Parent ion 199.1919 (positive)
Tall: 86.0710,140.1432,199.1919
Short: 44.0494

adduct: [M+H]+
neutral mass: 198.1844
candidate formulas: C10H22N4 (+0.9 ppm)
formula: C10H22N4
fragments: 140.1432 C9H18N+; 86.0710 C3H8N3+
rdbe: 2
smiles: NC(N)=NCCN1CCCCCCC1
name: guanethidine sulfate
instrument: Orbitrap ID-X
collision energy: NCE 20%
